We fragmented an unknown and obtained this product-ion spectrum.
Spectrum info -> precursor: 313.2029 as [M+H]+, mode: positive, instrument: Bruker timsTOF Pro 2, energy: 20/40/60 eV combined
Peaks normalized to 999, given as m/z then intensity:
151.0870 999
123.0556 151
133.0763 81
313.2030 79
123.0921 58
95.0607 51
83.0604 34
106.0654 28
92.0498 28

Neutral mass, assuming [M+H]+: 313.2029 - 1.0073 = 312.1956 Da.
20 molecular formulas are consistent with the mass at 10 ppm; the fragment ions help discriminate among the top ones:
C15H25FN4O2 -1.7 ppm, 100%
C18H24N4O +2.0 ppm, 100%
C16H29N2O2P -3.3 ppm, 100%
C17H29ClN2O -3.9 ppm, 94%
C15H28N4OS -8.8 ppm, 100%
Equal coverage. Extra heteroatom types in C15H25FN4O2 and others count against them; C18H24N4O stands (+2.0 ppm, RDBE 9).
Which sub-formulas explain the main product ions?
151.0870 C8H11N2O+, loss of C10H14N2
133.0763 C8H9N2+, loss of C10H16N2O
123.0921 C7H11N2+, loss of C11H14N2O
95.0607 C5H7N2+, loss of C13H18N2O
83.0604 C4H7N2+, loss of C14H18N2O
Final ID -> CC(C)c1nn(C)cc1C(=O)N1CC(N)C(c2ccccc2)C1 | C18H24N4O
